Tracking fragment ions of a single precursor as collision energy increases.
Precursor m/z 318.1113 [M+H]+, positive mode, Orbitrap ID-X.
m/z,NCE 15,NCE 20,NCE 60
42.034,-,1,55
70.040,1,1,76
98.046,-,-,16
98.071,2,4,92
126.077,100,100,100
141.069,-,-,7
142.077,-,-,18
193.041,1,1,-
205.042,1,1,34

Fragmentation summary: 205.042 C12H10ClO+; 142.077 C11H10+; 126.077 C4H8N5+; 98.046 C2H4N5+. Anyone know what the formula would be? C15H16ClN5O. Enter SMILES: CCn1nnc(NCc2ccc(-c3cccc(Cl)c3C)o2)n1.
